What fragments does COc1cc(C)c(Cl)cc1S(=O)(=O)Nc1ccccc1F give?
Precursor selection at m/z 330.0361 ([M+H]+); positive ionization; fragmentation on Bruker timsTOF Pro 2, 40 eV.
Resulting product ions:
m/z	89.0397	90.0340	91.0554	99.0004	107.0499	108.0580	110.0408	111.0485	112.0081	125.0162	126.0361	127.0319	140.0029	143.0263	153.0229	171.0211
Relative	0.068	0.026	0.317	0.042	0.068	0.055	0.071	0.320	0.079	1.000	0.038	0.090	0.153	0.089	0.063	0.113
label	-	C6H4N+	-	-	-	-	C6H5FN+	-	-	-	-	-	C7H5ClO+	C7H8ClO+	-	-
Ion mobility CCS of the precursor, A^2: 181.6
